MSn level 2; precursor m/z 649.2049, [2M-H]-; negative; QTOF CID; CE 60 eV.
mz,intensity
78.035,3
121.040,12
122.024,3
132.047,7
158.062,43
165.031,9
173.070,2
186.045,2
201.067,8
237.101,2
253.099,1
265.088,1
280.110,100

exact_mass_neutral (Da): 325.1063
Identify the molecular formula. C17H15N3O4
Which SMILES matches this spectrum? CC(NC(=O)c1ccc(C(=O)O)nc1)c1ccc2c(c1)CC(=O)N2
